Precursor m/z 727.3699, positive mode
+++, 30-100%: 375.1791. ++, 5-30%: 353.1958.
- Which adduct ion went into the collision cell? [2M+Na]+
- Calc. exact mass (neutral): 352.1899
- Which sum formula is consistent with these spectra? C20H24N4O2
- Identify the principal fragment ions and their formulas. 375.1791 C20H24N4NaO2+
- Instrument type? Bruker timsTOF Pro 2
- CE: 20 eV
- Collision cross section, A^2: 256.6
